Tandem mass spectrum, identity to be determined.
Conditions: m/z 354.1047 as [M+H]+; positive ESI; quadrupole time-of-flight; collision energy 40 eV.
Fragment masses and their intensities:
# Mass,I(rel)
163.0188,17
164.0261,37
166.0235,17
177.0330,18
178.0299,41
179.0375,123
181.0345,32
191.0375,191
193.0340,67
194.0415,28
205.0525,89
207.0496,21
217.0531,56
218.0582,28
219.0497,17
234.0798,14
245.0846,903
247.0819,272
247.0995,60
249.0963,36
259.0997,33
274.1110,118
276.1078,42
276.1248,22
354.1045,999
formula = C16H20ClN3O2S
smiles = CS(=O)(=O)NCC1CCCN(c2ccnc3ccc(Cl)cc23)C1
name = N-{[1-(6-chloroquinolin-4-yl)piperidin-3-yl]methyl}methanesulfonamide
